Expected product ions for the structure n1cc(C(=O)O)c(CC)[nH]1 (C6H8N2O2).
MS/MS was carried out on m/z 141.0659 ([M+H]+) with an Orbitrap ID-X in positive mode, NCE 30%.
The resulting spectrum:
- S, 30-100%: 86.0032; 69.0443 [C3H5N2+]; 97.0756 [C5H9N2+]; 141.0654 [C6H9N2O2+]
- M, 5-30%: 56.0492; 113.0342 [C4H5N2O2+]
